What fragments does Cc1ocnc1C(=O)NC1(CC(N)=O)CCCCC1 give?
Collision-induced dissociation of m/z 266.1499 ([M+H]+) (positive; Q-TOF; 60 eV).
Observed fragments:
# intense, 30-100%
68.0133 79.0557 110.0241
# moderate, 5-30%
77.0391 81.0346 81.0695 93.0719 95.0841
Collision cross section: 158.3
